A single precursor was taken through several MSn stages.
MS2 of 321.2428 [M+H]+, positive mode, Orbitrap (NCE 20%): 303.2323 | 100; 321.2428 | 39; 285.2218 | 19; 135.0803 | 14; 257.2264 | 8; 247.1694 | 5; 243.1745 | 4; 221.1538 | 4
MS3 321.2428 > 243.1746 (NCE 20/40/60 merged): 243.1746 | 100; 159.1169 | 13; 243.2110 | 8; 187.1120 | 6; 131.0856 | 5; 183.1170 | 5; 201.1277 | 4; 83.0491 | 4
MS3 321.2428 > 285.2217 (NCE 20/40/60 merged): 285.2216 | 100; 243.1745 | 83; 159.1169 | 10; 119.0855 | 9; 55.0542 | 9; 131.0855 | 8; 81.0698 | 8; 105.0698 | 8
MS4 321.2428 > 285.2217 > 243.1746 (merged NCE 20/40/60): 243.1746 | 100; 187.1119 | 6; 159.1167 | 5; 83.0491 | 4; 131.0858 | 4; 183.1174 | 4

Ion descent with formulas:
C20H33O3+ -(C3H10O2)-> C17H23O+
C20H33O3+ -(H4O2)-> C20H29O+ -(C3H6)-> C17H23O+
What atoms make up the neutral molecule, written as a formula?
C20H32O3
Q: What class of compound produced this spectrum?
Diterpenoids
Canonical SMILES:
CC1=CC(=O)CC2C1(C)CCC(C)C2(C)CCC(C)CC(=O)O
Q: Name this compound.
DITERPENE DERIV 329
Which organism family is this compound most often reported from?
Asteraceae
